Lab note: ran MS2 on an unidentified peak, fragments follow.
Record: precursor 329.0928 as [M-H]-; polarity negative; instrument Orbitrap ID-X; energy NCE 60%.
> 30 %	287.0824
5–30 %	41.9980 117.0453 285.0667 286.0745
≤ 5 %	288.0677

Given [M-H]-, one obtains M = 329.0928 + 1.0073 = 330.1001 Da.
At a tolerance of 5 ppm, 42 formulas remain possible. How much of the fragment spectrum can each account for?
C10H12F2N8O3 +0.1 ppm, 89%
C20H14N2O3 -1.1 ppm, 89%
C13H14N8OS -3.2 ppm, 92%
Rather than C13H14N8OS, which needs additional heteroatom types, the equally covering C20H14N2O3 is selected (-1.1 ppm, RDBE 15).
Fragment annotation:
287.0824 C18H11N2O2-, loss of ketene (C2H2O)
286.0745 C18H10N2O2-, loss of C2H3O
285.0667 C18H9N2O2-, loss of C2H4O
117.0453 C7H5N2-, loss of C13H8O3
41.9980 CNO-, loss of C19H13NO2; cyanate
Pretty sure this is c1cc2ccccc2cc1N1C(=O)c2ccc(NC(C)=O)cc2C1=O - formula checks out as C20H14N2O3.
